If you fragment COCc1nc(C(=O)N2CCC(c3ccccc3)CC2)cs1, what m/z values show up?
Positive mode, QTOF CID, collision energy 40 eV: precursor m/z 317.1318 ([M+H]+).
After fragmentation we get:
98.0069 10 C4H4NS+
112.0225 5 C5H6NS+
117.0707 15 C9H9+
126.0018 24 C5H4NOS+
156.0122 100 C6H6NO2S+
160.1131 7 C11H14N+
181.0437 3 C8H9N2OS+
230.0642 7
